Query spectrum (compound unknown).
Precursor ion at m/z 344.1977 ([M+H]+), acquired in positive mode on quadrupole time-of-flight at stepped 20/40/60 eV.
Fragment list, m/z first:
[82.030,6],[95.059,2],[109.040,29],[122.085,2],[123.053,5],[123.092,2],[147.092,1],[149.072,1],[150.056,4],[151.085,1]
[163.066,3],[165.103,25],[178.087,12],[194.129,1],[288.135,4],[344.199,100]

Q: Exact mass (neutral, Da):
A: 343.1896
Q: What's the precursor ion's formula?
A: C19H26N3O3+
Q: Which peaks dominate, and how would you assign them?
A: 288.135 C15H18N3O3+; 178.087 C10H12NO2+; 165.103 C9H13N2O+; 150.056 C8H8NO2+; 109.040 C5H5N2O+; 82.030 C4H4NO+
Q: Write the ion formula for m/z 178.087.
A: C10H12NO2+
Q: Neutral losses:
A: C4H8 (butene) to 288.135
Q: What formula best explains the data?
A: C19H25N3O3
Q: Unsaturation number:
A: 9
Q: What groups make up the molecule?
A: amide; methoxy; benzene ring; pyrazole
Q: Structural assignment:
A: COc1ccc2c(c1)N(C(=O)c1cn(C)nc1C(C)(C)C)CC(C)O2
